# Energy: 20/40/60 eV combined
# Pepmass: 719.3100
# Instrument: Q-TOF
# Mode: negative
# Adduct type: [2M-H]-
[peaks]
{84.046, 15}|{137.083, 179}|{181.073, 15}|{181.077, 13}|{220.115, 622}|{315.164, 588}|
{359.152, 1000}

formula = C18H21FN4O3
smiles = Cc1nnc2n1CC(C(=O)O)N(C(=O)CC(C)Cc1cccc(F)c1)C2
name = 7-[4-(3-fluorophenyl)-3-methylbutanoyl]-3-methyl-5H,6H,7H,8H-[1,2,4]triazolo[4,3-a]pyrazine-6-carboxylic acid
